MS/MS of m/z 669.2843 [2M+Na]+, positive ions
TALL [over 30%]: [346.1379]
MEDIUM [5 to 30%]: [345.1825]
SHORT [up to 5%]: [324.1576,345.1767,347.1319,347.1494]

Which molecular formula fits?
C15H21N3O5
Key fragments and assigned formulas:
346.1379 C15H21N3NaO5+
Instrument:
Bruker timsTOF Pro 2
Which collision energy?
20 eV
CCS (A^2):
250.7
